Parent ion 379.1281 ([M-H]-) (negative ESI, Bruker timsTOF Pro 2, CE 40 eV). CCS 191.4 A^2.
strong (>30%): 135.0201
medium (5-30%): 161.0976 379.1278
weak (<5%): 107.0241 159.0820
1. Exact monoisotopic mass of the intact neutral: 380.1348
2. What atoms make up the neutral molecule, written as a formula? C19H19F3N2O3
3. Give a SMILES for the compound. O=C(Nc1ccc(OCC(F)(F)F)nc1)C1(c2ccccc2)CCOCC1
